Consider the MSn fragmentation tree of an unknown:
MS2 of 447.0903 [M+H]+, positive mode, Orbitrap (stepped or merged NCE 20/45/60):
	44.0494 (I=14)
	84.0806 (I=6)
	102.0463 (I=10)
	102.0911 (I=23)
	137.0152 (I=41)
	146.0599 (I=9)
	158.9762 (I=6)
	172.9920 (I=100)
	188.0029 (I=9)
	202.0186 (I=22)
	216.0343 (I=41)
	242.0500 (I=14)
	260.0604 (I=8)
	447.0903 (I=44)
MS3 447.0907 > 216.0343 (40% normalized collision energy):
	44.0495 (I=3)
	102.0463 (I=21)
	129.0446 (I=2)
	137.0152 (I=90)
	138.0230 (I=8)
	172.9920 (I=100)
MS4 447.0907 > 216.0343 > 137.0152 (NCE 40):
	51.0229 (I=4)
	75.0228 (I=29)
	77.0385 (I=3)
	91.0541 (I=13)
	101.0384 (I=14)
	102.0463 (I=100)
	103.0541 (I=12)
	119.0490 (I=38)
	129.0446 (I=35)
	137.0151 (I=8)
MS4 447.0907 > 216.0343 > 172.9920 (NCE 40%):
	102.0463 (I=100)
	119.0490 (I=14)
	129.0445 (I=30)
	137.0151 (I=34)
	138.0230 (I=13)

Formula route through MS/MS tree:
C19H25Cl2N2O4S+ -(C9H13NO4S)-> C10H12Cl2N+ -(C2H6ClN)-> C8H6Cl+
C19H25Cl2N2O4S+ -(C9H13NO4S)-> C10H12Cl2N+ -(C2H5N)-> C8H7Cl2+
1. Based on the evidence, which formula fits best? C19H24Cl2N2O4S
2. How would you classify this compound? Benzene and substituted derivatives / Sulfanilides
3. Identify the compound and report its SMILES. c1cc(OCC(O)CN(C)CCc2ccc(Cl)c(Cl)c2)ccc1NS(C)(=O)=O
